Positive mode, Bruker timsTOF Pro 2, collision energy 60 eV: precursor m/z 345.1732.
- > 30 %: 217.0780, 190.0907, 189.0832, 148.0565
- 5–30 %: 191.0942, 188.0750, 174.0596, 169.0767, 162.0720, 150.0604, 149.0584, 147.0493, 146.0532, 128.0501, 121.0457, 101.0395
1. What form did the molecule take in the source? [M+H]+
2. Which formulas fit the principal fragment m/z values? 190.0907 C11H11FN2+, 189.0832 C11H10FN2+, 148.0565 C9H7FN+
3. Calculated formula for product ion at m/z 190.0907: C11H11FN2+
4. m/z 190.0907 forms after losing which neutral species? C7H11N2O2
5. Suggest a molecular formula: C18H21FN4O2
6. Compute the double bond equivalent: 10
7. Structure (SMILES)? Cc1cc(C)n(-c2ccc(C(=O)N3CCNC(=O)C3(C)C)cc2F)n1
